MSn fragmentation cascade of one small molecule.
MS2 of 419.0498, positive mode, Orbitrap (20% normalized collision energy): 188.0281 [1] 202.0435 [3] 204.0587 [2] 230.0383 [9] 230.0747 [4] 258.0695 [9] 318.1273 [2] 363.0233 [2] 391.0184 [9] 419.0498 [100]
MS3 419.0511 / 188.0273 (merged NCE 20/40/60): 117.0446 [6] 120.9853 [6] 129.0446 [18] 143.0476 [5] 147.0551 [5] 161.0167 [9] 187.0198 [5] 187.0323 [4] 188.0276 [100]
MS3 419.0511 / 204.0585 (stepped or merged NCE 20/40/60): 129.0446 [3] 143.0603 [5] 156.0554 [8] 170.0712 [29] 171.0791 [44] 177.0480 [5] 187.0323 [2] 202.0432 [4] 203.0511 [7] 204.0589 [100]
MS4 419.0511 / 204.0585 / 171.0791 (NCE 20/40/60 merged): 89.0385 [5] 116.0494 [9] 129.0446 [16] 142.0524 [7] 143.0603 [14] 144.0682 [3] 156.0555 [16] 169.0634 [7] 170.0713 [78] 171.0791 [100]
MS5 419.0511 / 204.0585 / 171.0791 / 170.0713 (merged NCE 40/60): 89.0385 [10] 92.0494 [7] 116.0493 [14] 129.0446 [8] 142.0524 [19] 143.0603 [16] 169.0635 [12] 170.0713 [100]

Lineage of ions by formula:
C19H17Cl2N4OS+, minus C10H11Cl2NO gives C9H6N3S+
C19H17Cl2N4OS+, minus C9H7Cl2NO gives C10H10N3S+, minus HS gives C10H9N3+, minus H gives C10H8N3+
Fragmented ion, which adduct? [M+H]+
Best-fit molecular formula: C19H16Cl2N4OS
Resolved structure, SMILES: N#Cc1cc2c(nc1SCC(=O)Nc1cc(Cl)ccc1Cl)C1CCN2CC1
